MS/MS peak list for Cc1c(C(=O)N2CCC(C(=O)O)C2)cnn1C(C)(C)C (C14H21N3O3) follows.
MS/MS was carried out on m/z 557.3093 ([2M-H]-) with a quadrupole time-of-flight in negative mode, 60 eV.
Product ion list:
Peak m/z  height    annotation
81.0464   62        C4H5N2-
81.0554   9
114.0565  7         C5H8NO2-
137.1067  13        C8H13N2-
178.0968  33        C9H12N3O-
234.1618  100       C13H20N3O-
278.1490  17        C14H20N3O3-
Collision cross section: 234.8
